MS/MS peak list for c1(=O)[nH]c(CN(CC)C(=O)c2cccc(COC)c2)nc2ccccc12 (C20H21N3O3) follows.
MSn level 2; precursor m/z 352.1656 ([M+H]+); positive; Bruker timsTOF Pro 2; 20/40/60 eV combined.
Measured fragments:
Product m/z | relative abundance | assignment
:--- | :--- | :---
77.0389 | 44 | C6H5+
89.0388 | 434 | C7H5+
91.0546 | 80 | C7H7+
119.0498 | 83 | C8H7O+
121.0654 | 156 | C8H9O+
149.0604 | 1000 | C9H9O2+
320.1399 | 60 | C19H18N3O2+
352.1657 | 214 | C20H22N3O3+
